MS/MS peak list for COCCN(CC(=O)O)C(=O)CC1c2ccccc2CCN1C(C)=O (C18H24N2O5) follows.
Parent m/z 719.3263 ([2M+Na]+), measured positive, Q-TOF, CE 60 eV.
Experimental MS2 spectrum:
125.0214,5 [C4H6NaO3+]  154.0629,8 [C9H9NNa+]  156.0635,41 [C5H11NNaO3+]  174.0919,9 [C11H12NO+]  238.0834,6 [C13H13NNaO2+]  256.0949,100 [C13H15NNaO3+]  286.1098,3 [C16H16NO4+]  371.1575,53 [C18H24N2NaO5+]
CCS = 263.6
